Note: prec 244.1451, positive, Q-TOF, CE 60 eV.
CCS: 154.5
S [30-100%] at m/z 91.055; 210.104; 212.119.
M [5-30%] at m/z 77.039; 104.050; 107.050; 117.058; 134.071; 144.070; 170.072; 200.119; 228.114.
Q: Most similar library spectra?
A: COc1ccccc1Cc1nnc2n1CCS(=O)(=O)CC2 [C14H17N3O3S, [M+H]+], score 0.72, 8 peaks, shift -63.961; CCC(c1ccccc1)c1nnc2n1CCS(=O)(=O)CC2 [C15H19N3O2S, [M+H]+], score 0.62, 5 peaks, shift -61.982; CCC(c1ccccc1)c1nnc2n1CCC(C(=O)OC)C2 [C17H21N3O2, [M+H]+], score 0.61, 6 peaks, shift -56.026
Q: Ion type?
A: [M+H]+
Q: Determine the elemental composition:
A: C14H17N3O
Q: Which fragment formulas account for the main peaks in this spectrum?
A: 228.114 C13H14N3O+, 212.119 C13H14N3+, 210.104 C13H12N3+, 134.071 C7H8N3+, 91.055 C7H7+
Q: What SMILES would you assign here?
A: COc1ccccc1Cc1nnc2n1CCCC2
